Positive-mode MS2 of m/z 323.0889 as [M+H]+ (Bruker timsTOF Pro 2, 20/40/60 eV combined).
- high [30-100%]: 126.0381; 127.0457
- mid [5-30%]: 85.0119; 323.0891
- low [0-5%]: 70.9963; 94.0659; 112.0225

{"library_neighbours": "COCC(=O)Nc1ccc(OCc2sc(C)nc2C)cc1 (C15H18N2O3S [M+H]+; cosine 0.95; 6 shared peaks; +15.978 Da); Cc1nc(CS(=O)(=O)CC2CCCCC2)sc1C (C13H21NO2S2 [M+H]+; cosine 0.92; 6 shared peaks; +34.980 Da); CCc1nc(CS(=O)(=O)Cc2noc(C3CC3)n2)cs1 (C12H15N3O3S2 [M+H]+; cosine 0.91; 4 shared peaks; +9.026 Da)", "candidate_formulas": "C8H15F4N4O3P (-0.5 ppm), C15H18N2O2S2 (+2.0 ppm), C9H20F2N2O4S2 (-5.1 ppm), C17H16F2O2S (-7.1 ppm), C13H7FN10 (-7.1 ppm); 83 CHNOPSFCl formulas within 10 ppm", "formula": "C15H18N2O2S2", "fragments": "127.0457 C6H9NS+; 126.0381 C6H8NS+", "smiles": "c1cc(NC(=O)CSC)ccc1OCc1sc(C)nc1C", "name": "N-{4-[(2,4-dimethyl-1,3-thiazol-5-yl)methoxy]phenyl}-2-(methylsulfanyl)acetamide"}
